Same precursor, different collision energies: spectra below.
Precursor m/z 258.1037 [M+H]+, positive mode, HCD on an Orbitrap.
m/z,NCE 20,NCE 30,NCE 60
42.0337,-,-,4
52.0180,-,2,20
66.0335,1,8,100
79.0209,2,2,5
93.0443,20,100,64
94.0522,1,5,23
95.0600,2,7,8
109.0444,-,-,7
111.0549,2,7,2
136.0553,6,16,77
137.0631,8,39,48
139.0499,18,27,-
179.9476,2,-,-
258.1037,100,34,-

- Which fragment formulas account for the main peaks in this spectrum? 137.0631 C8H8FN+; 136.0553 C8H7FN+; 94.0522 C5H6N2+; 93.0443 C5H5N2+; 52.0180 C3H2N+
- Proposed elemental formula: C14H12FN3O
- SMILES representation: Cc1cc(C(=O)N2CCc3cc(F)ccc32)ncn1
